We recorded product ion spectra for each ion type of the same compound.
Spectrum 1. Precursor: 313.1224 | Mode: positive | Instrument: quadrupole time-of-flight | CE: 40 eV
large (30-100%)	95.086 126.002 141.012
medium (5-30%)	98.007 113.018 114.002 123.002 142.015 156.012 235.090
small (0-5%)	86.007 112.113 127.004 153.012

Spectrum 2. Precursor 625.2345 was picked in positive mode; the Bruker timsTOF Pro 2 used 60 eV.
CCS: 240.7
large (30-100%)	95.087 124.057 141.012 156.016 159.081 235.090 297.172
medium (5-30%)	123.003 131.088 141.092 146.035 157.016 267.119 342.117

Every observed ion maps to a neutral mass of 312.1151 from 313.1224 as [M+H]+, 312.1136 from 625.2345 as [2M+H]+.
What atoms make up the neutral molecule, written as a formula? C14H20N2O4S
Interpreted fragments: from the [M+H]+ precursor, 156.012 C6H6NO2S+, 141.012 C5H5N2OS+, 126.002 C5H4NOS+, 123.002 C5H3N2S+, 95.086 C7H11+
Putative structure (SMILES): COCc1ncsc1C(=O)NC1(C(=O)O)CCCCCC1
